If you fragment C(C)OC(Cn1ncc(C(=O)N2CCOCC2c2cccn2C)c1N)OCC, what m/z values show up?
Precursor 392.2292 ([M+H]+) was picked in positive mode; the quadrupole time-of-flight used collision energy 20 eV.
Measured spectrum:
Minor: 269.1615 [C12H21N4O3+], 392.2302 [C19H30N5O4+]
Intermediate: 223.1195 [C10H15N4O2+], 226.1194 [C10H16N3O3+], 265.1307 [C12H17N4O3+]
Dominant: 180.0780 [C8H10N3O2+]
Collision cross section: 195.5
